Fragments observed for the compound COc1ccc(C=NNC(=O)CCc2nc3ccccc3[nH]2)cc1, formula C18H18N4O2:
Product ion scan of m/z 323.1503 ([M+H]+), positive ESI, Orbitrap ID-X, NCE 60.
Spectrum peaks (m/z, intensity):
#Product m/z	abundance
92.0491	0.02
95.0488	0.03
105.0332	0.04
121.0645	0.02
125.0593	0.02
131.0601	1.00
132.0678	0.02
134.0598	0.04
135.0437	0.38
145.0758	0.36
151.0864	0.07
155.0486	0.03
172.0868	0.03
173.0710	0.66
199.0393	0.02
